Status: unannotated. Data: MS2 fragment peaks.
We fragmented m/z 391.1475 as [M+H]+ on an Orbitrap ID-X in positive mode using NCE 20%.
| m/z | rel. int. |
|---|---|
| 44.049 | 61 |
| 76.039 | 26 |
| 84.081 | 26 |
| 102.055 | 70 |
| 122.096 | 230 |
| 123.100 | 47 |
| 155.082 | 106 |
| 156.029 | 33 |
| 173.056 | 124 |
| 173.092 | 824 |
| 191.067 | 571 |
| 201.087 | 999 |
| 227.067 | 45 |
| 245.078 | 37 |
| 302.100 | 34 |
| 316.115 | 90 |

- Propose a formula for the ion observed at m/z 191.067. C6H11N2O5+
- Which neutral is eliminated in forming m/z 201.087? C6H10N2O5
- Composition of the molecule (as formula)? C14H22N4O9
- Index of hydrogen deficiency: 6
- Propose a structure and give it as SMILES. CC(N)C(=O)NC(CCC(=O)O)C(=O)NC(CC(=O)O)C(=O)NCC(=O)O
- Give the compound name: Epitalon
